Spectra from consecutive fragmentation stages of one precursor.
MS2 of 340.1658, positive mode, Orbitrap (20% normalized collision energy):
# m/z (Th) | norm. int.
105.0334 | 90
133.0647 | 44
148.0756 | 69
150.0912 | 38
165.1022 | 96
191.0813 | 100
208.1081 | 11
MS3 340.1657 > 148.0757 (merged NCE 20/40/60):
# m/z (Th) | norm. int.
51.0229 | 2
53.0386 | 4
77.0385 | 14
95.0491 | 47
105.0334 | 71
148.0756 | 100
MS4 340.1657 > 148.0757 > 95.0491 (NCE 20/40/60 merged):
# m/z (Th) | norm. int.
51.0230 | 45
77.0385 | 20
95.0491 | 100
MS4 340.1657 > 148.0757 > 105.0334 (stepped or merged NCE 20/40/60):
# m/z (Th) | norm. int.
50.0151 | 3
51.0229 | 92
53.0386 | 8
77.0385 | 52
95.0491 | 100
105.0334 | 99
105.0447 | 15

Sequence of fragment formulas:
C19H22N3O3+ -(C10H12N2O2)-> C9H10NO+ -(C3H3N)-> C6H7O+
C19H22N3O3+ -(C10H12N2O2)-> C9H10NO+ -(C2H5N)-> C7H5O+
adduct: [M+H]+
formula: C19H21N3O3
smiles: O=C(NCCNC(=O)c1ccccc1)NC1c2ccccc2CC1O
